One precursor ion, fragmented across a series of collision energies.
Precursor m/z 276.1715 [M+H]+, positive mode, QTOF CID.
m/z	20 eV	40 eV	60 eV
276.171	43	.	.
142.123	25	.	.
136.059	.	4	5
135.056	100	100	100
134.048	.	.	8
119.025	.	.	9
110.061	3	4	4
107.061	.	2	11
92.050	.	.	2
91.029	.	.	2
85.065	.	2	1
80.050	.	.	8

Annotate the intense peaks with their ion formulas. 142.123 C8H16NO+, 135.056 C7H7N2O+, 107.061 C6H7N2+
Empirical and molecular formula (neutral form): C15H21N3O2
Inferred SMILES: Cc1cnccc1NC(=O)N1CC(C)OC2(CCC2)C1
